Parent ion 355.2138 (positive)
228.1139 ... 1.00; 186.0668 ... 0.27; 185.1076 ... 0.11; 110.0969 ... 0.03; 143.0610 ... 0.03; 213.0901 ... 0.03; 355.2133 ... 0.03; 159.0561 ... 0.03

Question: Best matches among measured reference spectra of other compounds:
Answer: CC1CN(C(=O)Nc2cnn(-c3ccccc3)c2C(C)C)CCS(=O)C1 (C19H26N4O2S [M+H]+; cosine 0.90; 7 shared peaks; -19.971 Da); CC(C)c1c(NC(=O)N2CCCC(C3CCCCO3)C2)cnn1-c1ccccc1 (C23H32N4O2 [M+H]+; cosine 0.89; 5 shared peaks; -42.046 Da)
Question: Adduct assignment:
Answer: [M+H]+
Question: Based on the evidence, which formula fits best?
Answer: C20H26N4O2
Question: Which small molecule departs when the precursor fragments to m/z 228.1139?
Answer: C7H13NO
Question: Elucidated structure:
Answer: CC(C)c1c(NC(=O)NC23CC2COC3(C)C)cnn1-c1ccccc1
Question: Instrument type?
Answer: Bruker timsTOF Pro 2
Question: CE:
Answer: 40 eV
Question: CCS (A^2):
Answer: 188.9
